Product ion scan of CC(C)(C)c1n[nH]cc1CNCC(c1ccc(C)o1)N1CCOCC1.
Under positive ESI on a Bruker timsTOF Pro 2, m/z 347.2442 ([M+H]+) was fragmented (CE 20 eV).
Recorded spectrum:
95.049,0.66 (C6H7O+)|124.076,0.05 (C7H10NO+)|136.077,0.16 (C8H10NO+)|137.108,1.00 (C8H13N2+)|166.134,0.42 (C9H16N3+)|178.135,0.02 (C10H16N3+)|252.154,0.17|260.176,0.50 (C15H22N3O+)
